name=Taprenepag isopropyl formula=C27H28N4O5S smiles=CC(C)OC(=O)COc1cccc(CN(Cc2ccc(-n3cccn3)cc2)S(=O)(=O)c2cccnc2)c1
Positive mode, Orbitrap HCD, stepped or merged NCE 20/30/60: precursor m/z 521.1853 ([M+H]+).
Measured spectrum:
strong (>30%): 157.0762 165.0549
medium (5-30%): 107.0490 192.0659 479.1403
weak (<5%): 128.0620 130.0652 335.0708 521.1870
